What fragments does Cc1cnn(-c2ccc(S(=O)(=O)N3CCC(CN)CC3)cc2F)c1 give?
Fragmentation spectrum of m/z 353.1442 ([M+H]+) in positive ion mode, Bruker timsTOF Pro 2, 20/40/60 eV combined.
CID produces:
(108.025 0.06) (128.051 0.03) (135.038 0.08) (148.057 0.07) (163.068 0.04)(C9H8FN2+) (175.068 0.62)(C10H8FN2+) (191.062 0.36) (239.029 0.13)(C10H8FN2O2S+) (336.119 1.00)(C16H19FN3O2S+) (353.146 0.11)(C16H22FN4O2S+)
